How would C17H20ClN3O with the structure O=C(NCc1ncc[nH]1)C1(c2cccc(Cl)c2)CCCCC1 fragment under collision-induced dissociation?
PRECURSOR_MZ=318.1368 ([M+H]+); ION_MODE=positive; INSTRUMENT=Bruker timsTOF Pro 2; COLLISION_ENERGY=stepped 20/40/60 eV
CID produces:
+++ over 30%:
125.016 / 193.079 / 318.137
++ 5 to 30%:
81.046 / 151.032
+ up to 5%:
81.071 / 98.072 / 238.100
CCS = 178.3
